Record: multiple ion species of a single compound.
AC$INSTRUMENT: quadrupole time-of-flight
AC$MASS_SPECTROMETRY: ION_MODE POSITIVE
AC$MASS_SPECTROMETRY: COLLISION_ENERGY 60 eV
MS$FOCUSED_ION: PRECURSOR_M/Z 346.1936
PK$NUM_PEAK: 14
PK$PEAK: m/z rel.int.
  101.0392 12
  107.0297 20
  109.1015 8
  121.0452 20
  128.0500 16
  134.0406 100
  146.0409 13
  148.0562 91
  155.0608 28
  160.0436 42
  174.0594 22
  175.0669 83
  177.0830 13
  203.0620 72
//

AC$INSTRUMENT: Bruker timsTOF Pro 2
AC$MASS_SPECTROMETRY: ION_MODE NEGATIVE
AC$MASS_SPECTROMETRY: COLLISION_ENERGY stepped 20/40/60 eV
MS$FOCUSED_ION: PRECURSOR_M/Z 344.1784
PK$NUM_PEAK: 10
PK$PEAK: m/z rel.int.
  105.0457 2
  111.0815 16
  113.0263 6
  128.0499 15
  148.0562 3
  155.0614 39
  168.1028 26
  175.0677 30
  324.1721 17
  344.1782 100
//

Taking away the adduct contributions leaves 345.1863 from 346.1936 as [M+H]+, 345.1857 from 344.1784 as [M-H]-.
{"formula": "C19H24FN3O2", "fragments": "from the [M-H]- precursor, 324.1721 C19H22N3O2-; 175.0677 C10H8FN2-; 168.1028 C9H14NO2-; 155.0614 C10H7N2-; 111.0815 C7H11O-", "smiles": "Cn1cc(-c2ccc(F)c(C(=O)NCC3(C)CCCCC3O)c2)cn1"}
